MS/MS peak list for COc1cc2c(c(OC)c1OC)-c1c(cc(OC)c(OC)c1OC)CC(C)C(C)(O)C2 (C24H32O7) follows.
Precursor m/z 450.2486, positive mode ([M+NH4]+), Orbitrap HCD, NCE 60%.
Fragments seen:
369.1701 33 C22H25O5+
354.1467 25
339.1228 24 C20H19O5+
338.1517 100
331.1181 40 C18H19O6+
327.1230 24 C19H19O5+
323.1281 55 C20H19O4+
322.1569 58
316.0946 23
315.1233 42 C18H19O5+
313.1073 33 C18H17O5+
307.1335 34
300.0996 44 C17H16O5+
299.1283 19 C18H19O4+
285.1126 25 C17H17O4+
285.0761 26
284.1046 24 C17H16O4+
272.1043 23 C16H16O4+
270.0888 16 C16H14O4+
257.0808 19
